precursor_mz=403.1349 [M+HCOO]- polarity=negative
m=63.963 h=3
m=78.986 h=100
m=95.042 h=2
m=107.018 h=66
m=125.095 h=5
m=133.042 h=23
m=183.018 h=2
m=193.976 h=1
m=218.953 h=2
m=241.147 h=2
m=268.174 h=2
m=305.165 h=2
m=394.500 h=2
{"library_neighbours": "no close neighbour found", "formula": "C16H23FN2O4S", "smiles": "COc1cccc(F)c1C(C)NC(=O)NC1CCC(C)S(=O)(=O)C1", "instrument": "Bruker timsTOF Pro 2", "collision_energy": "60 eV", "ccs": "194.9"}
